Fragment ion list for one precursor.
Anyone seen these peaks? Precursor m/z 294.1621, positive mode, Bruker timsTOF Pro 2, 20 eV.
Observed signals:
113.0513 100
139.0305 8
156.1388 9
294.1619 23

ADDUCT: [M+H]+
FORMULA: C15H20FN3O2
GROUPS: urea, pyridine, aryl fluoride
NAME: 1-(3-fluoropyridin-4-yl)-3-({5-oxaspiro[3.5]nonan-8-yl}methyl)urea
SMILES: c1(NC(=O)NCC2CCOC3(CCC3)C2)ccncc1F
